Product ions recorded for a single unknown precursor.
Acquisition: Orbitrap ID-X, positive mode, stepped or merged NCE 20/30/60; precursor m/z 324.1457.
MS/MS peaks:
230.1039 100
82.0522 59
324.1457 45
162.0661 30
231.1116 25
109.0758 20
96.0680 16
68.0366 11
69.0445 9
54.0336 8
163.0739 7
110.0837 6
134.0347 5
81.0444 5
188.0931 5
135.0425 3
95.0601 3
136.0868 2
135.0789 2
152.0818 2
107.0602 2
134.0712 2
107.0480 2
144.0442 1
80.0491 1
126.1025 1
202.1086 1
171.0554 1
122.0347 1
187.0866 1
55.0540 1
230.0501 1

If [M+H]+ is correct, the neutral compound is 324.1457 - 1.0073 = 323.1384 Da.
formula_candidates=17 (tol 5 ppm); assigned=C17H17N5O2; error=+0.6 ppm; rdbe=12
So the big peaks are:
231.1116 C13H15N2O2+, loss of C4H3N3
230.1039 C11H12N5O+, loss of C6H6O
162.0661 C8H8N3O+, loss of C9H10N2O
109.0758 C6H9N2+, loss of C11H9N3O2
96.0680 C5H8N2+, loss of C12H10N3O2
82.0522 C4H6N2+, loss of C13H12N3O2
69.0445 C3H5N2+, loss of C14H13N3O2
68.0366 C3H4N2+, loss of C14H14N3O2
54.0336 C3H4N+, loss of C14H14N4O2
Fragment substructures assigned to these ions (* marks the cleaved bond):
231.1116 *CCCNc1oc(COc2ccccc2)nc1*
230.1039 *Cc1nc(C#N)c(NCCCn2ccnc2)o1
162.0661 *CCCNc1oc(C*)nc1C#N
109.0758 *CCCn1ccnc1
Formula C17H17N5O2 - structure c1ccccc1OCc1nc(C#N)c(NCCCn2ccnc2)o1.
